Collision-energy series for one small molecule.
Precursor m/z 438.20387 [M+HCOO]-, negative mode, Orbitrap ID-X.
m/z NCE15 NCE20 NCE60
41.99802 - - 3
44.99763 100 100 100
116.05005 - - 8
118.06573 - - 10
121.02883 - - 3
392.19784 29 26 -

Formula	C23H27N3O3
Smiles	CC(C(=O)NCc1ccc(C(=O)N2CCOCC2)cc1)N1CCc2ccccc21
